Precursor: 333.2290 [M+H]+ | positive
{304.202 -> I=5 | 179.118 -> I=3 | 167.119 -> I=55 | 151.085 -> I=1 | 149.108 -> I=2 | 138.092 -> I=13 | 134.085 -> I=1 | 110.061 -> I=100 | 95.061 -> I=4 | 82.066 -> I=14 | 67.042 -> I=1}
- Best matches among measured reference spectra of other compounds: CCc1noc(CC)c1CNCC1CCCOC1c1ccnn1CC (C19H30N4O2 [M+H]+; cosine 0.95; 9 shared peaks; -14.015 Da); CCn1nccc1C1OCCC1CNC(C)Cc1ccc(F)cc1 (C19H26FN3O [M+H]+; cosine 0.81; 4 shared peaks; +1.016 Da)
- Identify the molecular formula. C18H28N4O2
- Looking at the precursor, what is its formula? C18H29N4O2+
- Substructures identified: secondary amine, pyrazole
- What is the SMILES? CCc1noc(CC)c1CNCC1CCCOC1c1ccnn1C
- Instrument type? Bruker timsTOF Pro 2
- Energy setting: 40 eV
- Collision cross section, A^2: 180.1
